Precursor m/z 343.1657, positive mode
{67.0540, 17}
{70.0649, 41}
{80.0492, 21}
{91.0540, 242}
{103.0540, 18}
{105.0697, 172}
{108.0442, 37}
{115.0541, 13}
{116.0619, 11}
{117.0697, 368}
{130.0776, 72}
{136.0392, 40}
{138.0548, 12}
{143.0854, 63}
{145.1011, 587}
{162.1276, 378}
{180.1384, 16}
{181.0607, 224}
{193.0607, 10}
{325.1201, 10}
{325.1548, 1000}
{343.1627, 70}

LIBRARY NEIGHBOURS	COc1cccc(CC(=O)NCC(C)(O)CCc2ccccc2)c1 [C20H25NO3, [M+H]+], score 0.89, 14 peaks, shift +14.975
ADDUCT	[M+H]+
FORMULA	C19H22N2O4
SMILES	CC(O)(CCc1ccccc1)CNC(=O)Nc1ccc2c(c1)OCO2
INSTRUMENT	Orbitrap ID-X
COLLISION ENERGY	stepped or merged NCE 15/20/60
